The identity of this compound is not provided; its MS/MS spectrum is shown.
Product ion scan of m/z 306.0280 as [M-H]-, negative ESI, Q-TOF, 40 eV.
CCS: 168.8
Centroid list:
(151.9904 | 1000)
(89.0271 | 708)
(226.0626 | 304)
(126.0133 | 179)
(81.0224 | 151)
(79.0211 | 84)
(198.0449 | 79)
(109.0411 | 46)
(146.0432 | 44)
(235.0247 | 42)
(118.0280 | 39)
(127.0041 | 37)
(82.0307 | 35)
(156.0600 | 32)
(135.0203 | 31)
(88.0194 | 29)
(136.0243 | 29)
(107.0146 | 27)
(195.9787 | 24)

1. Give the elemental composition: C13H10ClN3O4
2. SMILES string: O=C(O)c1ccc(Cl)c(NC(=O)c2ccc(=O)n(C)n2)c1
